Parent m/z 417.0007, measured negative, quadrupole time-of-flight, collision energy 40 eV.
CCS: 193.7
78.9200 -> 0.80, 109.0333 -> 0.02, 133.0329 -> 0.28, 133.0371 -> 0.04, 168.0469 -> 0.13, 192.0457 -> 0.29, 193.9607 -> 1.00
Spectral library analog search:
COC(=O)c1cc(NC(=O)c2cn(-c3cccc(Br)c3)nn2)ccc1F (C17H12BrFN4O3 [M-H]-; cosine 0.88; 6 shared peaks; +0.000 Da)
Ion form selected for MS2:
[M-H]-
Identify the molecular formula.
C17H12BrFN4O3
Fragmentation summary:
168.0469 C8H7FNO2-, 78.9200 Br-
Report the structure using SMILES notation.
COC(=O)c1cc(NC(=O)c2cn(-c3ccccc3Br)nn2)ccc1F
